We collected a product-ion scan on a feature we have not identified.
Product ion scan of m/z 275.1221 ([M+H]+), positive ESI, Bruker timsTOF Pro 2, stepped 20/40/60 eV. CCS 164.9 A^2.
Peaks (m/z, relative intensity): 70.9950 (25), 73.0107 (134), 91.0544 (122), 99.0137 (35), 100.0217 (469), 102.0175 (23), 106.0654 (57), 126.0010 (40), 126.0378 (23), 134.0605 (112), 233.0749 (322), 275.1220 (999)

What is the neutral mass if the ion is [M+H]+? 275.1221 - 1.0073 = 274.1148 Da.
Mass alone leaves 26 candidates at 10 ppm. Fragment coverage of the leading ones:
C12H19FN2O2S -1.1 ppm, 75%
C15H18N2OS +3.1 ppm, 98%
C8H15FN8S +8.7 ppm, 64%
C12H22N2OS2 -9.2 ppm, 66%
Fragment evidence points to C15H18N2OS; deviation +3.1 ppm, 8 rings plus double bonds.
Candidate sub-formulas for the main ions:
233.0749 C12H13N2OS+, loss of propene (C3H6)
134.0605 C8H8NO+, loss of C7H11NS
126.0010 C5H4NOS+, loss of C10H15N
106.0654 C7H8N+, loss of C8H11NOS
100.0217 C4H6NS+, loss of C11H13NO
99.0137 C4H5NS+, loss of C11H14NO
91.0544 C7H7+, loss of C8H12N2OS
Bond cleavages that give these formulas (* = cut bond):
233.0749 *N(C(=O)c1scnc1C)c1ccccc1C
134.0605 *C(=O)N(*)c1ccccc1C
126.0010 *C(=O)c1scnc1C
106.0654 *N(*)c1ccccc1C
Hit: 4-methyl-N-(2-methylphenyl)-N-(propan-2-yl)-1,3-thiazole-5-carboxamide, C15H18N2OS, Cc1ccccc1N(C(=O)c1scnc1C)C(C)C
